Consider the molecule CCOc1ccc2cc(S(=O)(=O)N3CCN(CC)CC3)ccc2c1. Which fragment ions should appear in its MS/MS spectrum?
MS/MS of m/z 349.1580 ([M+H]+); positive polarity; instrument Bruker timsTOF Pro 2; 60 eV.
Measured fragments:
No.           m/z           intensidad    asignación
-------------------------------------------------------
1             143.0496      1.00          C10H7O+
2             115.0547      0.61          C9H7+
3             72.0810       0.40          C4H10N+
4             131.0498      0.34
5             99.0921       0.24          C5H11N2+
6             171.0814      0.16          C12H11O+
7             142.0419      0.13          C10H6O+
8             159.0439      0.12
9             113.1084      0.05          C6H13N2+
10            84.0811       0.05          C5H10N+
11            84.0682       0.04          C4H8N2+
12            114.0473      0.04          C9H6+
13            89.0391       0.03
14            103.0550      0.03
15            70.0652       0.03          C4H8N+
16            171.0571      0.03
CCS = 186.3
